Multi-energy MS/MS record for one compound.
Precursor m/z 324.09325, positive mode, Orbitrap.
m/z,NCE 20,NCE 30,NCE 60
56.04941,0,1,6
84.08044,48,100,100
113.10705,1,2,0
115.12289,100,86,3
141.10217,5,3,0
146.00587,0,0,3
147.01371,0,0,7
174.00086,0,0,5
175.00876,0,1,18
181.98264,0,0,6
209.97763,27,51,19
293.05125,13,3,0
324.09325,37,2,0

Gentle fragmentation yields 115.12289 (C6H15N2+) as the main ion, while stronger fragmentation makes 84.08044 (C5H10N+) the main ion.
Q: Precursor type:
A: [M+H]+
Q: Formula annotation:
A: C15H18ClN3OS
Q: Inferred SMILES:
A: CNC1CCCN(C(=O)c2c[nH]cc2-c2ccc(Cl)s2)C1
